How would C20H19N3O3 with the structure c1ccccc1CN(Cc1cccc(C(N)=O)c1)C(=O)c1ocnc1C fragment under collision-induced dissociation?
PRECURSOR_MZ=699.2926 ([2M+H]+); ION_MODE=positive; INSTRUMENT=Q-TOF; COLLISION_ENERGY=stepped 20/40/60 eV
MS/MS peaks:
x: 91.054 | ab: 15.5 | assignment: C7H7+ / x: 119.050 | ab: 20.0 | assignment: C8H7O+ / x: 134.060 | ab: 2.9 | assignment: C8H8NO+ / x: 172.076 | ab: 2.8 / x: 173.060 | ab: 3.1 / x: 174.092 | ab: 4.1 / x: 200.071 | ab: 6.6 | assignment: C12H10NO2+ / x: 333.124 | ab: 100.0 | assignment: C20H17N2O3+ / x: 350.151 | ab: 85.0 | assignment: C20H20N3O3+
CCS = 262.0
